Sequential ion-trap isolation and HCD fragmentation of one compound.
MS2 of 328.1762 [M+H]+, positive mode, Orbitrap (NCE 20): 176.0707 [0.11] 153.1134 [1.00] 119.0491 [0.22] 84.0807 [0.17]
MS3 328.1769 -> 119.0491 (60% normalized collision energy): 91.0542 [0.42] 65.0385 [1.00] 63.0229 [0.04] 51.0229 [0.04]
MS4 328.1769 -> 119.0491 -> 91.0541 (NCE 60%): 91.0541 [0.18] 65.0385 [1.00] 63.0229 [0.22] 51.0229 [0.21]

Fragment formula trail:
C17H22N5O2+ -(C9H15N5O)-> C8H7O+ -(CO)-> C7H7+
Top-ranked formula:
C17H21N5O2
Enter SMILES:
Cc1ccccc1C(=O)NCC(=O)N1CCCC(n2cncn2)C1
